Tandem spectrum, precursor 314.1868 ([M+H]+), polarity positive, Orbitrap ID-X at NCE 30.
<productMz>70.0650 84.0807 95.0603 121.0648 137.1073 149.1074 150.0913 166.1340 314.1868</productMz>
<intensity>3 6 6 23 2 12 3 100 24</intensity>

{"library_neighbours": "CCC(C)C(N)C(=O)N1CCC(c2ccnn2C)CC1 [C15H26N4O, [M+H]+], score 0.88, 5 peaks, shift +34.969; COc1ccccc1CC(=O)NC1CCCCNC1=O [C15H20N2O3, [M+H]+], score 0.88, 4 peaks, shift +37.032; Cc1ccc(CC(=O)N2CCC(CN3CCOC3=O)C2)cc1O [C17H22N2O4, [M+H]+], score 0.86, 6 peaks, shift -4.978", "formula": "C18H23N3O2", "precursor_ion": "C18H24N3O2+", "diagnostic_ions": "121.0648 = methoxybenzyl; 84.0807 = tetrahydropyridinium (piperidine type)", "groups": "amide; methoxy; benzene ring; piperidine; pyrazole", "smiles": "COc1ccc(CC(=O)N2CCCC(c3cnn(C)c3)C2)cc1"}
